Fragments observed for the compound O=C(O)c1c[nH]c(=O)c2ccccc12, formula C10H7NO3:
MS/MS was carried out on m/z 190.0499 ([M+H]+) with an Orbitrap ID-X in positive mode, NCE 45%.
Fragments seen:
x 172.039, i 1000, ion C10H6NO2+
x 128.049, i 690, ion C9H6N+
x 116.049, i 620, ion C8H6N+
x 89.038, i 498
x 144.044, i 474, ion C9H6NO+
x 190.049, i 339, ion C10H8NO3+
x 162.055, i 312, ion C9H8NO2+
x 146.060, i 239, ion C9H8NO+
